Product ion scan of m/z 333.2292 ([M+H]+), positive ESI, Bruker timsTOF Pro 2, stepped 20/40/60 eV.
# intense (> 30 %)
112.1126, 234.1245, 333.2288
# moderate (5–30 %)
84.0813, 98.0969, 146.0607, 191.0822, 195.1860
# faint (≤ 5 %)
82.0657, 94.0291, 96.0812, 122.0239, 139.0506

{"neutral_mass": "332.2212", "fragments": "234.1245 C12H16N3O2+; 195.1860 C12H23N2+; 112.1126 C7H14N+; 98.0969 C6H12N+; 84.0813 C5H10N+", "formula": "C18H28N4O2", "smiles": "CN1CCCC1CCN1CCC(Oc2ccnc(C(N)=O)c2)CC1", "name": "4-({1-[2-(1-methylpyrrolidin-2-yl)ethyl]piperidin-4-yl}oxy)pyridine-2-carboxamide"}
